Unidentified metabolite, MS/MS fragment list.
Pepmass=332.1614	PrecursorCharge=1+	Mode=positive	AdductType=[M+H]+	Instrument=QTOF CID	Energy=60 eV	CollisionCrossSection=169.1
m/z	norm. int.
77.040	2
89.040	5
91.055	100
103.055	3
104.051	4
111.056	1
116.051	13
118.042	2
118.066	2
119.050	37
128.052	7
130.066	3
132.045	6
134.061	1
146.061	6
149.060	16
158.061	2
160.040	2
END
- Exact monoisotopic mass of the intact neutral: 331.1532
- What's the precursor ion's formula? C17H22N3O4+
- Annotate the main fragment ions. 149.060 C9H9O2+, 146.061 C9H8NO+, 132.045 C8H6NO+, 128.052 C9H6N+, 119.050 C8H7O+, 116.051 C8H6N+, 91.055 C7H7+, 89.040 C7H5+
- Deduce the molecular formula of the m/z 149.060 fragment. C9H9O2+
- Fragment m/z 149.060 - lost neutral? C8H13N3O2
- What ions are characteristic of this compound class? 91.055 = benzyl/tropylium
- Candidate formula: C17H21N3O4
- how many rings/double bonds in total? 9
- Which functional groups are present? amide, methoxy, benzene ring, morpholine
- Proposed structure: COCc1ccccc1C(=O)N1CC(C)OC(c2nnc(C)o2)C1
- Substance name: (2R,6R)-4-[2-(methoxymethyl)benzoyl]-2-methyl-6-(5-methyl-1,3,4-oxadiazol-2-yl)morpholine
